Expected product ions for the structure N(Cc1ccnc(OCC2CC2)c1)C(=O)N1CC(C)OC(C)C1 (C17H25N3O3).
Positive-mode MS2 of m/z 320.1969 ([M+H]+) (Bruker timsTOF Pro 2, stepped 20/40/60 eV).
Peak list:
Major (30-100%): 266.151 | Moderate (5-30%): 151.051, 320.197, 116.108, 98.098, 133.041 | Minor (0-5%): 205.098, 142.087
